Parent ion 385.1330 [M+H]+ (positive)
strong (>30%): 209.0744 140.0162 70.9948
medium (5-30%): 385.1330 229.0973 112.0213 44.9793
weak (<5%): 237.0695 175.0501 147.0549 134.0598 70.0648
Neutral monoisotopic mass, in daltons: 384.1256
Which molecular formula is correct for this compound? C19H20N4O3S
Q: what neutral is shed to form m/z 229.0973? C6H8N2OS
Substructure-indicative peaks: 70.0648 = pyrrolinium (proline/pyrrolidine immonium)
Any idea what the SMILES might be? COc1ccc(-c2noc(C3CCCN3C(=O)c3sc(C)nc3C)n2)cc1
Identify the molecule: 5-[1-(2,4-DIMETHYL-1,3-THIAZOLE-5-CARBONYL)PYRROLIDIN-2-YL]-3-(4-METHOXYPHENYL)-1,2,4-OXADIAZOLE
Instrument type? Orbitrap ID-X, MSn scans merged into one pseudo-MS2
Collision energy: NCE 20/30/40/60 merged
